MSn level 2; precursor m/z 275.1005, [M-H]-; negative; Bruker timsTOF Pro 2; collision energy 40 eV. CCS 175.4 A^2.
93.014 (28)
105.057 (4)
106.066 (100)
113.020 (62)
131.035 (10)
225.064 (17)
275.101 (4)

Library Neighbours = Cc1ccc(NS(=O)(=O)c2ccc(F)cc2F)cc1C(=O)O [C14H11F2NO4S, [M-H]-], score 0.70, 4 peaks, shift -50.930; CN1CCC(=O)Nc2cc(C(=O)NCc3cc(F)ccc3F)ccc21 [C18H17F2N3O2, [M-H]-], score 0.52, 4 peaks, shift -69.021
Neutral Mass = 276.1074
Candidate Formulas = C7H16ClF3N6 (+0.3 ppm), C15H14F2N2O (+1.3 ppm), C9H16F4N2O3 (-7.0 ppm), C9H17ClN6O2 (-8.6 ppm), C10H20F3O3P (-8.8 ppm); 24 CHNOPSFCl formulas within 10 ppm
Formula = C15H14F2N2O
Rdbe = 9
Smiles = O=C(NCc1cc(F)cc(F)c1)c1[nH]ccc1C1CC1
